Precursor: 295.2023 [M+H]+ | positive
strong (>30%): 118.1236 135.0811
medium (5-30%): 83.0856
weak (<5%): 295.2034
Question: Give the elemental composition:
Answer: C16H26N2O3
Question: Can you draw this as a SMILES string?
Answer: COc1ccc(CNC(=O)NC(CO)CC(C)C)cc1C
Question: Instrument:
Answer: Bruker timsTOF Pro 2
Question: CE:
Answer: 20 eV
Question: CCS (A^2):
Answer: 169.1
